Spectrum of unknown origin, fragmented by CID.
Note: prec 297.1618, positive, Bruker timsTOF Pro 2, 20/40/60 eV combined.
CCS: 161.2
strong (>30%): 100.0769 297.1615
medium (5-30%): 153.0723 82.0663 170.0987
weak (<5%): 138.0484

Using [M+H]+, the arithmetic 297.1618 - 1.0073 gives 296.1545 Da for M.
Accurate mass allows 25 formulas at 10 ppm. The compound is C15H21FN2O3 (+3.0 ppm, 6 rings plus double bonds).
Assigned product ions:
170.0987 C9H13FNO+, loss of C6H9NO2
153.0723 C9H10FO+, loss of C6H12N2O2
100.0769 C5H10NO+, loss of C10H12FNO2
82.0663 C5H8N+, loss of C10H14FNO3
Structural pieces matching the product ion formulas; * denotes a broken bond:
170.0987 *NCCc1ccc(OC)c(F)c1
153.0723 *CCc1ccc(OC)c(F)c1
100.0769 *C1NCCOC1C
The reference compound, COc1ccc(CCNC(=O)C2NCCOC2C)cc1F, has the formula C15H21FN2O3.
